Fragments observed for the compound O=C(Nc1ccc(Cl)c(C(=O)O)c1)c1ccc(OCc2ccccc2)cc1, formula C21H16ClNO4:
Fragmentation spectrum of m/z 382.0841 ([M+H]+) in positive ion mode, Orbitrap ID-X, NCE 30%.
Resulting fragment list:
TALL [>30%]: 91.0541 [C7H7+]
MEDIUM [5-30%]: 211.0754 [C14H11O2+] 364.0730 [C21H15ClNO3+]
SHORT [<5%]: 121.0282 [C7H5O2+]
